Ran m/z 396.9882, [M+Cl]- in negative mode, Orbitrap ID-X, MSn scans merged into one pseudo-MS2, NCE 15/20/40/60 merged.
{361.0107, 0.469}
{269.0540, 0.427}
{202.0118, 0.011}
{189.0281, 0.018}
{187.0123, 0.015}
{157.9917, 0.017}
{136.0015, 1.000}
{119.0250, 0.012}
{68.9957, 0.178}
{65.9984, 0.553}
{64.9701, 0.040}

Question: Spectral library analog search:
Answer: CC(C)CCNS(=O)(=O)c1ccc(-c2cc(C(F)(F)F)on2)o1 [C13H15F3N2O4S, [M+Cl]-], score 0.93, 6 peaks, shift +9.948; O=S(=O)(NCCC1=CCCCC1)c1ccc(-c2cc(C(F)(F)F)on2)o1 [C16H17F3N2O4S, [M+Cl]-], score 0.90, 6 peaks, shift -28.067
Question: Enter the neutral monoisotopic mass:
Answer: 362.0184
Question: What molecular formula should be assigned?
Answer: C13H9F3N2O5S
Question: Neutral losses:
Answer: ClH (hydrogen chloride) to 361.0107
Question: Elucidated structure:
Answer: O=S(=O)(NCc1ccco1)c1ccc(-c2cc(C(F)(F)F)on2)o1
Question: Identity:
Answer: N-[(FURAN-2-YL)METHYL]-5-[5-(TRIFLUOROMETHYL)-1,2-OXAZOL-3-YL]FURAN-2-SULFONAMIDE
